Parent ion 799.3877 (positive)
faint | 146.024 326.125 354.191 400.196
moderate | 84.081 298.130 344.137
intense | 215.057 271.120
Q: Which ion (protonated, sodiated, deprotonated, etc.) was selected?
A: [2M+H]+
Q: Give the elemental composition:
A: C20H25N5O4
Q: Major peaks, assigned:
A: 298.130 C15H16N5O2+, 271.120 C14H15N4O2+, 215.057 C10H7N4O2+, 84.081 C5H10N+
Q: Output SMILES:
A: CC(C)(C)n1cnc(C(=O)Nc2cccc(C(=O)N3CCCCC3C(=O)O)c2)n1
Q: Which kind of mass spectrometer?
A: Bruker timsTOF Pro 2
Q: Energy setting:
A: 60 eV
Q: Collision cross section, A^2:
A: 287.1
